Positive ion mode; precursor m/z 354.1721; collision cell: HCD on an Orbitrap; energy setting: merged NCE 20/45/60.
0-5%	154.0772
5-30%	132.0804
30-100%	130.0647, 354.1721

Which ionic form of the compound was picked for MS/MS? [M+H]+. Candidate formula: C19H20FN5O. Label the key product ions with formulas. 132.0804 C9H10N+; 130.0647 C9H8N+. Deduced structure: Cc1ncnc(N2CCN(C(=O)Cn3ccc4ccccc43)CC2)c1F.
